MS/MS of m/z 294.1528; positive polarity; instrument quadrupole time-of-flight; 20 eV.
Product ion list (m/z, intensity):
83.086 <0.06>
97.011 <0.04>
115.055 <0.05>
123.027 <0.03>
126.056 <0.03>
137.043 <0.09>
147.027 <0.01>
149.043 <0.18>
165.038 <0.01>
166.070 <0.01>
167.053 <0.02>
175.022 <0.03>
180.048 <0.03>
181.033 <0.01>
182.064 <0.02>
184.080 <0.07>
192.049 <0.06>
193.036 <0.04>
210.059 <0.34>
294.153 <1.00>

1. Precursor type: [M+H]+
2. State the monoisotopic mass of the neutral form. 293.1449
3. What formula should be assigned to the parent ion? C16H24NO2S+
4. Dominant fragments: 210.059 C10H12NO2S+; 149.043 C9H9S+; 137.043 C8H9S+
5. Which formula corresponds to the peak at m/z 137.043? C8H9S+
6. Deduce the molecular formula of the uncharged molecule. C16H23NO2S
7. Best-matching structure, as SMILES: CC(C)(C(=O)N1CC(CO)C(c2ccsc2)C1)C1CC1
